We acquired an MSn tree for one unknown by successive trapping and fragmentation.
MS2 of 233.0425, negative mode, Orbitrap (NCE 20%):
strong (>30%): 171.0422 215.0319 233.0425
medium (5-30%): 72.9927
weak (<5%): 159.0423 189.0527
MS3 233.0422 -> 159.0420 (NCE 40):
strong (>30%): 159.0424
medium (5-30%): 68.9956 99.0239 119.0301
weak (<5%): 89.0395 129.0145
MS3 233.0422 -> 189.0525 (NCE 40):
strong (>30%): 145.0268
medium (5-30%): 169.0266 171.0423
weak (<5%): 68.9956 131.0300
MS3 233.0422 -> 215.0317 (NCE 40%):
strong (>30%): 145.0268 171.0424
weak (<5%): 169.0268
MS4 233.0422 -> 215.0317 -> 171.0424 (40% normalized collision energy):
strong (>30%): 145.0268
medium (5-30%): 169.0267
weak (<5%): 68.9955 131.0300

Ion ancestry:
C10H8F3O3- -(C2H2O3)-> C8H6F3-
C10H8F3O3- -(CO2)-> C9H8F3O-
C10H8F3O3- -(H2O)-> C10H6F3O2- -(CO2)-> C9H6F3-
adduct: [M-H]-
formula: C10H9F3O3
smiles: O=C(O)C(O)Cc1cccc(C(F)(F)F)c1
